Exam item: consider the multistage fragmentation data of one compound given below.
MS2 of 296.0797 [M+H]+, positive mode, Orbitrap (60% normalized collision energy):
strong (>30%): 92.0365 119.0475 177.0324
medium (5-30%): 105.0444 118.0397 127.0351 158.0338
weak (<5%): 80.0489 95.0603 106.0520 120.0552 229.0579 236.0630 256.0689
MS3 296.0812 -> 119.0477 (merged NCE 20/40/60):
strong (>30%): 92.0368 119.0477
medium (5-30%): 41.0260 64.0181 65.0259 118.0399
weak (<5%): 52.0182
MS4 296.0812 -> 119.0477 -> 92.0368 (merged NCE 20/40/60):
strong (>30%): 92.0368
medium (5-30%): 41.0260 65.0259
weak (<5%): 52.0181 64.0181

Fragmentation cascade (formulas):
C14H10F4N3+ -(C8H5F4)-> C6H5N3+ -(CHN)-> C5H4N2+
Provide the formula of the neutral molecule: C14H9F4N3. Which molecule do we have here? 5-({[3-fluoro-5-(trifluoromethyl)phenyl]methyl}amino)pyridine-2-carbonitrile. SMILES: N#Cc1ccc(NCc2cc(F)cc(C(F)(F)F)c2)cn1.
